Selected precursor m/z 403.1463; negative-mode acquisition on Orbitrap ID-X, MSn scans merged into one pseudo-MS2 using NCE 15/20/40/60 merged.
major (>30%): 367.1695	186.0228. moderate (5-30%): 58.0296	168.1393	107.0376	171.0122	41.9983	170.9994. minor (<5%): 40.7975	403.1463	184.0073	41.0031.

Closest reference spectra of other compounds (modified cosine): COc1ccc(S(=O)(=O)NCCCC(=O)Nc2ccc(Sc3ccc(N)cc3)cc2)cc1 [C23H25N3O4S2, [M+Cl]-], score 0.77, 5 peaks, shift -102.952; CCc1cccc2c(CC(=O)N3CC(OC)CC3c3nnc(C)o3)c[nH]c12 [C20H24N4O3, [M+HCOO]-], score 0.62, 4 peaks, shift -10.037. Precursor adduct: [M+Cl]-. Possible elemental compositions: C18H28N2O4S (-0.2 ppm), C16H22F2N6O2 (-0.9 ppm), C12H29N6O3PS (+2.6 ppm), C20H29ClO4 (+4.0 ppm), C24H23F3 (+4.7 ppm); 35 CHNOPSFCl formulas within 5 ppm. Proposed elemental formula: C18H28N2O4S. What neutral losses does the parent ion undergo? ClH (hydrogen chloride) to 367.1695. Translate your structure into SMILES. COc1ccc(S(=O)(=O)NCCC(=O)NC2CCCCCCC2)cc1.
